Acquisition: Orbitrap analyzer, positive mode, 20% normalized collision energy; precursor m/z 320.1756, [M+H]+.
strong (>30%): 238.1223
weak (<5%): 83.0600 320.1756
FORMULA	C20H21N3O
SMILES	Cc1nccn1CCC(C(N)=O)(c1ccccc1)c1ccccc1
NAME	Imidafenacin
